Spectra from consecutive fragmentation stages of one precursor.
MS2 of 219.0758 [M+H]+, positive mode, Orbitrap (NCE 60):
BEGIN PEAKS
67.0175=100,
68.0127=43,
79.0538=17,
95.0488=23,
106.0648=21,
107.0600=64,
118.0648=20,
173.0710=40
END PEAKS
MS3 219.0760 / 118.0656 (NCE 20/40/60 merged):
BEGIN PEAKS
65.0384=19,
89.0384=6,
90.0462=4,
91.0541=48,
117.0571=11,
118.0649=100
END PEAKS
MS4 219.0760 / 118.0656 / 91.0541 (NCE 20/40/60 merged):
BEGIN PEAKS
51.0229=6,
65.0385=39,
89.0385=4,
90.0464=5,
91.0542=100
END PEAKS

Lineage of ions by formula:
C11H11N2O3+, minus C3H3NO3 gives C8H8N+, minus CHN gives C7H7+
formula	C11H10N2O3
smiles	O=C(O)CC1=NN(c2ccccc2)C(=O)C1
